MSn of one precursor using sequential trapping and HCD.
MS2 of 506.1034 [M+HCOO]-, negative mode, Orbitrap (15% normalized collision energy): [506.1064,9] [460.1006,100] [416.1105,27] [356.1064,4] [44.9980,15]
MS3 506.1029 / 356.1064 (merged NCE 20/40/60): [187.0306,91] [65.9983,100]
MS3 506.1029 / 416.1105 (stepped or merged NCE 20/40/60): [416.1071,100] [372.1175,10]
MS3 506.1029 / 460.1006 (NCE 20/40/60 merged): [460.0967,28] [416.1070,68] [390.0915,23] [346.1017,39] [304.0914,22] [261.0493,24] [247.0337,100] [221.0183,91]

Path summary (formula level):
C22H21FN3O8S-, minus CH2O2 gives C21H19FN3O6S-
Q: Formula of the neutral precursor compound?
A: C21H20FN3O6S
Q: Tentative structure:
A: Cc1oc(=O)oc1CN1CCN(c2cc3c(cc2F)c(=O)c(C(=O)O)c2n3C(C)S2)CC1
Q: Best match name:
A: Prulifloxacin
